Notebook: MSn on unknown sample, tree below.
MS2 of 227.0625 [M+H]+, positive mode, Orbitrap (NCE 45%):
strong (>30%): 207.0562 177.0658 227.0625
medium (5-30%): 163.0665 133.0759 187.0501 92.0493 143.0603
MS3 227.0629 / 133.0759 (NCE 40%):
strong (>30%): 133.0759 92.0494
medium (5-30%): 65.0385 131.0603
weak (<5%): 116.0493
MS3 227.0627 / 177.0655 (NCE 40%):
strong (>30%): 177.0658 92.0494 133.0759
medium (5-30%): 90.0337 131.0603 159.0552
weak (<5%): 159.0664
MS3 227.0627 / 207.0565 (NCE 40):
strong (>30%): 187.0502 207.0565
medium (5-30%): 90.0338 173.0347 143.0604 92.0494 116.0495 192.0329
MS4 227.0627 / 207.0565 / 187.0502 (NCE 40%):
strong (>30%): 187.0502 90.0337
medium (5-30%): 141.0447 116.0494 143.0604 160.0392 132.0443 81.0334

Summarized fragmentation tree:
C10H9F2N2O2+, minus C2F2O2 gives C8H9N2+
C10H9F2N2O2+, minus CF2 gives C9H9N2O2+
C10H9F2N2O2+, minus FH gives C10H8FN2O2+, minus FH gives C10H7N2O2+
Q: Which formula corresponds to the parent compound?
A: C10H8F2N2O2
Q: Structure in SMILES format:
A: Cn1c(C(F)F)nc2cc(C(=O)O)ccc21
